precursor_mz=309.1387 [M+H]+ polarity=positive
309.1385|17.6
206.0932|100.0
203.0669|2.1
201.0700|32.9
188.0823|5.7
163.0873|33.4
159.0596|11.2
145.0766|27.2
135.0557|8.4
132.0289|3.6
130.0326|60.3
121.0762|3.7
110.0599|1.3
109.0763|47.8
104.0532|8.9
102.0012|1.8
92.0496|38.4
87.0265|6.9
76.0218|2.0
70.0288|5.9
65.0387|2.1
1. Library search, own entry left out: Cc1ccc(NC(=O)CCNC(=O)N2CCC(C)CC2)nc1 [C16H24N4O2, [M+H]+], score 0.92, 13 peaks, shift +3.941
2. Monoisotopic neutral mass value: 308.1307
3. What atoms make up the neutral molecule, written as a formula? C14H20N4O2S
4. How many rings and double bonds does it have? 7
5. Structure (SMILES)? Cc1ccc(NC(=O)CCNC(=O)N2CCSCC2)nc1
6. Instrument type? Bruker timsTOF Pro 2
7. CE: stepped 20/40/60 eV
8. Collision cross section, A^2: 175.3
